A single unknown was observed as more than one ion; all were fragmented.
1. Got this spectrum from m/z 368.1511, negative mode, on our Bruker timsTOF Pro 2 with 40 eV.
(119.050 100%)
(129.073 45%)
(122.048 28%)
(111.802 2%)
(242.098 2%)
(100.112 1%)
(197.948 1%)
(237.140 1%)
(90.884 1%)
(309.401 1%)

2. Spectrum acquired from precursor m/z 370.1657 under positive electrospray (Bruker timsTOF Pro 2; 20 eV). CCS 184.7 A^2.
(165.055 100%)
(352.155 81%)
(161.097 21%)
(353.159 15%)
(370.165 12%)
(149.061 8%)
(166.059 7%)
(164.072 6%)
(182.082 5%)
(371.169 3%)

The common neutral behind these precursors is 369.1584 from 368.1511 as [M-H]-; 369.1584 from 370.1657 as [M+H]+.
FORMULA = C21H23NO5
FRAGMENTS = from the [M+H]+ precursor, 352.155 C21H22NO4+; 165.055 C9H9O3+; 164.072 C9H10NO2+; 161.097 C11H13O+; 149.061 C9H9O2+
SMILES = COc1ccc(CNC(=O)C2(c3ccccc3)CCOCC2)cc1C(=O)O
